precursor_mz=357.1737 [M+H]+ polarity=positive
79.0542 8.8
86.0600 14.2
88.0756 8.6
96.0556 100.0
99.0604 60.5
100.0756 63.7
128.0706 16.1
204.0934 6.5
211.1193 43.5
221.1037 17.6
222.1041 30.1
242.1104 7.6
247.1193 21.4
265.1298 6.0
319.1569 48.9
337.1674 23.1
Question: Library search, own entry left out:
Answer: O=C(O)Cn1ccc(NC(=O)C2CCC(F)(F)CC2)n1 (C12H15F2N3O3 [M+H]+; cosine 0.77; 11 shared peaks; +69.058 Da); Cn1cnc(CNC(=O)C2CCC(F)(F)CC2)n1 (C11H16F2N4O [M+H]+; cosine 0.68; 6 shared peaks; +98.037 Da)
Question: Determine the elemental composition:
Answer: C16H22F2N4O3
Question: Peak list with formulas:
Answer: 337.1674 C16H22FN4O3+; 319.1569 C16H20FN4O2+; 247.1193 C12H15N4O2+; 222.1041 C11H13FN3O+; 211.1193 C9H15N4O2+; 100.0756 C5H10NO+; 99.0604 C6H8F+; 96.0556 C4H6N3+
Question: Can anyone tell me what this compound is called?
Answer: 4,4-difluoro-N-{1-[2-(morpholin-4-yl)-2-oxoethyl]-1H-pyrazol-3-yl}cyclohexane-1-carboxamide
Question: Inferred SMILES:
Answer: O=C(Nc1ccn(CC(=O)N2CCOCC2)n1)C1CCC(F)(F)CC1
Question: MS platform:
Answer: Orbitrap ID-X
Question: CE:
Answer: NCE 45%
